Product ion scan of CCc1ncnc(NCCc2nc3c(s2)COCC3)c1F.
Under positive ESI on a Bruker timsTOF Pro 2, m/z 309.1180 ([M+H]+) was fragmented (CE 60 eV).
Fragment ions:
1) {72.0251, 2.3}
2) {80.0500, 2.7}
3) {85.0113, 2.4}
4) {85.0328, 6.4}
5) {100.0560, 5.0}
6) {112.0435, 37.6}
7) {125.0515, 3.2}
8) {126.0381, 5.7}
9) {126.0590, 4.5}
10) {127.0623, 7.5}
11) {138.0377, 20.9}
12) {139.0544, 54.8}
13) {154.0778, 100.0}
CCS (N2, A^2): 174.8
